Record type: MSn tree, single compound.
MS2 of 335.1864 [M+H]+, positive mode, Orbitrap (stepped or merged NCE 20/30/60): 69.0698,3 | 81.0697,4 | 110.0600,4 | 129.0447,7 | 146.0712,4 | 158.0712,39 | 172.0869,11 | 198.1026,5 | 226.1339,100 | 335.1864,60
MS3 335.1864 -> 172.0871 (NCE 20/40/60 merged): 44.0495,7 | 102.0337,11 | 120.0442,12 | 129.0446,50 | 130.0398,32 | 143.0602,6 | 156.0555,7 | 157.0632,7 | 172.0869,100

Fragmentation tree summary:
C20H23N4O+ -(C10H13NO)-> C10H10N3+
- Neutral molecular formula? C20H22N4O
- Best-matching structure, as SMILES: Cc1cccnc1OCC1CCN(c2ncnc3ccccc23)CC1
